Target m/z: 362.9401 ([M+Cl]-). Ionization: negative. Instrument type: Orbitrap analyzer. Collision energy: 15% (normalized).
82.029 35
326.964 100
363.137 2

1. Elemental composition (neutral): C11H9IN2O2
2. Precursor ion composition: C11H9ClIN2O2-
3. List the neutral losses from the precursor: ClH (hydrogen chloride) to 326.964
4. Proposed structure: Cc1oncc1C(=O)Nc1ccc(I)cc1
